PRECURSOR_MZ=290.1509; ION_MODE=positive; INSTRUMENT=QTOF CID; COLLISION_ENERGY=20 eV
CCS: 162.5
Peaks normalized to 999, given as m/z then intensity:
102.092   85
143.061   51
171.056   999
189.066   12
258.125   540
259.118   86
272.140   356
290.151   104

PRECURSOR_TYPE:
[M+H]+
What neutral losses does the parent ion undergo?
H2O (water) to 272.140; CH4O (methanol) to 258.125
Molecular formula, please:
C15H19N3O3
Deduced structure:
COCC(O)CN(C)C(=O)c1cccc(-n2cccn2)c1
